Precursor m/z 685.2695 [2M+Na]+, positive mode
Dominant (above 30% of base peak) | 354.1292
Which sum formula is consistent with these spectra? C16H20F3NO3. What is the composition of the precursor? C32H40F6N2NaO6+. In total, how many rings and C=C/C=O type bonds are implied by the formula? 6. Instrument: Bruker timsTOF Pro 2. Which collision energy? stepped 20/40/60 eV. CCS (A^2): 253.9.
